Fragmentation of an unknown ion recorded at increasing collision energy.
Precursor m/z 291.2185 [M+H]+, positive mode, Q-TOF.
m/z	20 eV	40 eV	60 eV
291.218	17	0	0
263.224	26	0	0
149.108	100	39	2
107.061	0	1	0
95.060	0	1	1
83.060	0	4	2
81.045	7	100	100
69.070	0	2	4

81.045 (C4H5N2+) becomes the base peak at high energy, while 149.108 (C9H13N2+) holds that role at low energy.
{"formula": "C16H26N4O", "smiles": "C1(C(C)C)C(=O)NCCN1Cc1ccn(C2CCCC2)n1", "name": "4-[(1-cyclopentyl-1H-pyrazol-3-yl)methyl]-3-(propan-2-yl)piperazin-2-one"}
